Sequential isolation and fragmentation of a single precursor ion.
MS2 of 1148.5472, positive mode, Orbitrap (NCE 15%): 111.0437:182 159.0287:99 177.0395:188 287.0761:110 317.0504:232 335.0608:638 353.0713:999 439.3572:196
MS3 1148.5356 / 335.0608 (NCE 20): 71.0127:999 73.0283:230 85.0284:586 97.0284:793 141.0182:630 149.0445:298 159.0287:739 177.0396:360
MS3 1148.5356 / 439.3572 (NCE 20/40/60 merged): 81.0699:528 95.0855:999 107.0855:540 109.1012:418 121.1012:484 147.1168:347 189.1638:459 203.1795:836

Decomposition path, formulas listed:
C54H86NO25+, minus C24H39NO23 gives C30H47O2+
ADDUCT	[M+NH4]+
FORMULA	C54H82O25
SMILES	CC1OC(OC2C(OC3C(OC4C(OC5CCC6(C)C(CCC7(C)C6CC=C6C8CC(C)(C(=O)O)CCC8(C)CCC67C)C5(C)C)OC(C(=O)O)C(O)C4O)OC(C(=O)O)C(O)C3O)OC(C(=O)O)C(O)C2O)C(O)C(O)C1O
